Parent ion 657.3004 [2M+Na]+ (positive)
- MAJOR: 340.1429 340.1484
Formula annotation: C17H23N3OS. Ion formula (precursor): C34H46N6NaO2S2+. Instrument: Bruker timsTOF Pro 2. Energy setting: 40 eV. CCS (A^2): 257.5.
